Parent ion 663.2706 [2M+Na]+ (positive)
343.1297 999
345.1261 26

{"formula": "C16H21ClN4O", "rdbe": "8", "instrument": "Bruker timsTOF Pro 2", "collision_energy": "20/40/60 eV combined", "ccs": "253.7"}
